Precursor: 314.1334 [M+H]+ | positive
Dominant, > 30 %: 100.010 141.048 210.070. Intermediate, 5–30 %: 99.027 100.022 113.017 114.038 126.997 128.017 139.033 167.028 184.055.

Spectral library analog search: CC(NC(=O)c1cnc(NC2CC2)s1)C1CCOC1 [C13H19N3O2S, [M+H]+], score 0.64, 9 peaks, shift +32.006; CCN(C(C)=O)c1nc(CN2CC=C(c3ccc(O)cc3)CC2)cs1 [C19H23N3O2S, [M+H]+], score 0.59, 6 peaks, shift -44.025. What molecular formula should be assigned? C17H19N3OS. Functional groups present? amide; benzene ring; thiazole. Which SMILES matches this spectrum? O=C(NC1CC(c2ccccc2)C1)c1cnc(NC2CC2)s1. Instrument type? Bruker timsTOF Pro 2. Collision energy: 40 eV.
